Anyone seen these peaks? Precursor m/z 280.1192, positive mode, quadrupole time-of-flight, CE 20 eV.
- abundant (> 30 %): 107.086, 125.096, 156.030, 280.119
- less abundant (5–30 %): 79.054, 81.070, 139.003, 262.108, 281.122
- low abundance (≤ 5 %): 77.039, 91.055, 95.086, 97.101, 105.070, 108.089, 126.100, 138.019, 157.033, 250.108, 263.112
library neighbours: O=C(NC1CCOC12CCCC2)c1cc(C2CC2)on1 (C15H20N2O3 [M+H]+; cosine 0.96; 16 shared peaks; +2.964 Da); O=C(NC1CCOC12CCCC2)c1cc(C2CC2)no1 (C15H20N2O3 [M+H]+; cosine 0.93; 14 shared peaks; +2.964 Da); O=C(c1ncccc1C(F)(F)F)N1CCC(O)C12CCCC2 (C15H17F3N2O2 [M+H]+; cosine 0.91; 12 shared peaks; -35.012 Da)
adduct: [M+H]+
formula: C14H17NO5
fragments: 262.108 C14H16NO4+; 156.030 C6H6NO4+; 139.003 C6H3O4+; 125.096 C8H13O+; 107.086 C8H11+; 81.070 C6H9+; 79.054 C6H7+
smiles: C1CCC2OCCC2C1NC(=O)c1ccc(C(=O)O)o1
